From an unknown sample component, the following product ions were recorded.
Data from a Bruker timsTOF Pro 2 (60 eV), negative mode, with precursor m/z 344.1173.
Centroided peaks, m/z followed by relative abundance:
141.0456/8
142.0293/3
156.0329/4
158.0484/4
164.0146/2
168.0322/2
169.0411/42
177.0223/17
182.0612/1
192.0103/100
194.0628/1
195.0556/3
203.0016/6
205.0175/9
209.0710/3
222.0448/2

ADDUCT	[M-H]-
NEUTRAL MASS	345.1244
FRAGMENTS	205.0175 C10H6ClN2O-; 177.0223 C9H6ClN2-; 169.0411 C10H5N2O-
FORMULA	C18H20ClN3O2
RDBE	10
SMILES	COc1ccc2ncc(Cl)c(NCC3CC(=O)N(C4CC4)C3)c2c1
